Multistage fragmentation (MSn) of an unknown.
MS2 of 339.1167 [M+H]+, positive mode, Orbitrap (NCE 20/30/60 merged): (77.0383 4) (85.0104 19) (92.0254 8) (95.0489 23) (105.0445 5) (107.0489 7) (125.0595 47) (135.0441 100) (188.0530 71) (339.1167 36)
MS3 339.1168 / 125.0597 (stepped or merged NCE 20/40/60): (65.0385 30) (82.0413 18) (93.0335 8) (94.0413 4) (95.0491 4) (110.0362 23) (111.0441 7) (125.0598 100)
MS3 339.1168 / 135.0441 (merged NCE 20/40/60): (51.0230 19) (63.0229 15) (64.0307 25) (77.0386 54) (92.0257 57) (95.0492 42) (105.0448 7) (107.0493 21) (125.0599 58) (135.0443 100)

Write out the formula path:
C19H19N2O2S+, minus C11H12N2S gives C8H7O2+
What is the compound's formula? C19H18N2O2S
What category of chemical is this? Benzene and substituted derivatives
Translate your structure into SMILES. COc1cccc(C(=O)NCCc2csc(-c3ccccc3)n2)c1
